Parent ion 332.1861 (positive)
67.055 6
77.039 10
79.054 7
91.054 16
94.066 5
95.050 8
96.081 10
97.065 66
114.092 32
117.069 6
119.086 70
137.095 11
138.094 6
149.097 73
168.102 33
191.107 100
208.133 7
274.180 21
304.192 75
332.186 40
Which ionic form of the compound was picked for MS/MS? [M+H-NH3]+. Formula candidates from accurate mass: C19H28N2O4 (+1.3 ppm), C12H25F5N6 (-2.0 ppm), C9H27ClF2N10 (-6.6 ppm), C17H27F3N2O2 (+8.4 ppm), C14H26F2N6O2 (-9.1 ppm); 30 CHNOPSFCl formulas within 10 ppm. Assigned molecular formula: C19H28N2O4. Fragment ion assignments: 304.192 C18H26NO3+; 191.107 C12H15O2+; 149.097 C10H13O+; 119.086 C9H11+; 97.065 C6H9O+. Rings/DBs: 7. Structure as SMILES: Cc1cc(C)c(C)c(OCCC(=O)NCC2(C(N)=O)CCOCC2)c1. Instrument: Bruker timsTOF Pro 2. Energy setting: 20/40/60 eV combined. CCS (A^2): 185.9.
